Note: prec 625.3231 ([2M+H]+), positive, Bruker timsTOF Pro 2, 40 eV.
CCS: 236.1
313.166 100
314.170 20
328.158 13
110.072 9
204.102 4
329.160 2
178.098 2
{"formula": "C17H20N4O2", "fragments": "313.166 C17H21N4O2+; 204.102 C12H14NO2+; 110.072 C5H8N3+", "smiles": "Cc1ccccc1NC(=O)C1CCC(=O)N(c2cnn(C)c2)C1"}
